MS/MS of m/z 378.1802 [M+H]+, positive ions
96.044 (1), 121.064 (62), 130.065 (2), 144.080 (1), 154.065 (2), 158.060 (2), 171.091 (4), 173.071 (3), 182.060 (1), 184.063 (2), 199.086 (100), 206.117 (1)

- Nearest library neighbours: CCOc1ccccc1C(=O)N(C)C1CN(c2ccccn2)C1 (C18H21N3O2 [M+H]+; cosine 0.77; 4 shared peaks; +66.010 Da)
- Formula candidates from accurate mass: C20H25F2N3S (-2.1 ppm), C22H23N3O3 (-2.7 ppm), C13H25FN7O3P (-3.0 ppm), C10H20F5N9O (+4.8 ppm); 36 CHNOPSFCl formulas within 5 ppm
- Determine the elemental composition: C22H23N3O3
- What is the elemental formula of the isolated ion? C22H24N3O3+
- Fragment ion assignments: 199.086 C12H11N2O+; 171.091 C11H11N2+; 121.064 C8H9O+
- Count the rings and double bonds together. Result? 13
- Structure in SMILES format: COc1ccc(CCC(=O)NCCn2nc(-c3ccccc3)ccc2=O)cc1
- MS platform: Orbitrap ID-X
- Energy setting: NCE 60
